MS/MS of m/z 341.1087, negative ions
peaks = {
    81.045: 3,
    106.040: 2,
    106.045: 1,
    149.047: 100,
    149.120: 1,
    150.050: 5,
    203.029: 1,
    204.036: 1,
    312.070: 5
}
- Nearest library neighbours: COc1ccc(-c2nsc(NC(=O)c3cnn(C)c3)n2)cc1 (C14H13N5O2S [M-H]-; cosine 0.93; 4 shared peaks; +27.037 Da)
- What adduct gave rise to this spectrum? [M-H]-
- Candidate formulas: C15H25Cl2FO3 (-1.5 ppm), C17H18N4O2S (+2.7 ppm), C14H16F2N4O4 (+5.9 ppm), C10H20F5N2O3P (+8.2 ppm); 80 CHNOPSFCl formulas within 10 ppm
- Which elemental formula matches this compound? C17H18N4O2S
- Exercise: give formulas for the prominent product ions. 312.070 C15H12N4O2S-; 81.045 C4H5N2-
- Structure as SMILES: CCOc1ccc(-c2nc(NC(=O)c3cnn(C)c3)sc2C)cc1
- Name: N-[4-(4-ethoxyphenyl)-5-methyl-1,3-thiazol-2-yl]-1-methyl-1H-pyrazole-4-carboxamide
- Which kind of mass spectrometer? Bruker timsTOF Pro 2
- CE: 40 eV
- CCS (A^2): 194.6
